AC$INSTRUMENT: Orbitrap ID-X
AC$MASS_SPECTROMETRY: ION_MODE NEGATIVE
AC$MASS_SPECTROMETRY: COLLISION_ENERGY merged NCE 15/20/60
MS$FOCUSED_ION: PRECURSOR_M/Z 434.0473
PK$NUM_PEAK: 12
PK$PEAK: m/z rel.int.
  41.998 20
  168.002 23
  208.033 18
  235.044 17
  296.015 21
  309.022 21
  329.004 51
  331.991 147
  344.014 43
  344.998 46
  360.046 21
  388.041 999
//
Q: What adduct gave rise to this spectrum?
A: [M+HCOO]-
Q: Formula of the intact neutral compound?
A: C19H14Cl2FN3O
Q: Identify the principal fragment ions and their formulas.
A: 388.041 C19H13Cl2FN3O-, 329.004 C17H8Cl2FN2-
Q: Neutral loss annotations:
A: CH2O2 (formic acid from the adduct) to 388.041
Q: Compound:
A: Cipargamin
Q: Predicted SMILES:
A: CC1Cc2c([nH]c3cc(Cl)c(F)cc23)C2(N1)C(=O)Nc1ccc(Cl)cc12
